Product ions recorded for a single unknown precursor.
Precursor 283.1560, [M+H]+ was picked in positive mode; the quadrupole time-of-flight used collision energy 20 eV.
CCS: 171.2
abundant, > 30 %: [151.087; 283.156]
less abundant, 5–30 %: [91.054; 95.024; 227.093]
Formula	C16H18N4O
Smiles	CC(C)Cn1cc(-c2nc(Cc3ccccc3)no2)cn1
